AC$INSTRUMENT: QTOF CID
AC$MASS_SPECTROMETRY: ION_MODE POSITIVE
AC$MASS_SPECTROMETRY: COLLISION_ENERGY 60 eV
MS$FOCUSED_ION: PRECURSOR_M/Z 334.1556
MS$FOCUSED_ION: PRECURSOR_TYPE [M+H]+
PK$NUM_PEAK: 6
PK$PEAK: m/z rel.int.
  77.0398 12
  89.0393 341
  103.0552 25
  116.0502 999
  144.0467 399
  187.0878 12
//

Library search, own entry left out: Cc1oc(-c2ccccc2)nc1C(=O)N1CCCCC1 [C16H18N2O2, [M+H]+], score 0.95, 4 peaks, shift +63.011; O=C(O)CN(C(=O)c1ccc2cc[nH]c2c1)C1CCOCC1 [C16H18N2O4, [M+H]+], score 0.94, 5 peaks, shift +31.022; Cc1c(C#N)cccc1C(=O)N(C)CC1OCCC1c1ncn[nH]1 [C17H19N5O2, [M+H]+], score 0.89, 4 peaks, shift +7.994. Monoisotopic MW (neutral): 333.1477. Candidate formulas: C13H19N9S (-0.3 ppm), C20H19N3O2 (+1.8 ppm), C12H23F4N3OS (-4.4 ppm), C15H19F4N3O (+5.7 ppm), C13H24FN5S2 (+7.8 ppm); 47 CHNOPSFCl formulas within 10 ppm. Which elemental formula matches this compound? C20H19N3O2. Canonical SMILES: Cc1ccccc1C1C(=O)NCCN1C(=O)c1cccc(CC#N)c1.
